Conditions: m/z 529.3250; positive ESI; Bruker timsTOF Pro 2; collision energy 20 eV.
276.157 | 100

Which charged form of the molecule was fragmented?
[2M+Na]+
Best-fit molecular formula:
C14H23NO3
